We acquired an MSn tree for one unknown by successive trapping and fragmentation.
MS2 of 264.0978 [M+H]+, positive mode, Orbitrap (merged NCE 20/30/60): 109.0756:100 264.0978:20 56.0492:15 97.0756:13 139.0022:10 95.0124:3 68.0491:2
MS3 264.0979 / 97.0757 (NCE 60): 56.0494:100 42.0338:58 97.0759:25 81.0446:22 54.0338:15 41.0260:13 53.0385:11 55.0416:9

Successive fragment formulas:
C12H14N3O4+, minus C7H5NO4 gives C5H9N2+
formula: C12H13N3O4
smiles: O=C(O)c1ccc(C(=O)NCc2cnn(C)c2C)o1
